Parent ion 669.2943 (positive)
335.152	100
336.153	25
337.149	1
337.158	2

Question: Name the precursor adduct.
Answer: [2M+H]+
Question: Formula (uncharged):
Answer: C19H18N4O2
Question: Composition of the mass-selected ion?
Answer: C38H37N8O4+
Question: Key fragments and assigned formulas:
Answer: 335.152 C19H19N4O2+
Question: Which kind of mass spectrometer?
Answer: Bruker timsTOF Pro 2
Question: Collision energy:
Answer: 20 eV
Question: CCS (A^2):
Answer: 257.2
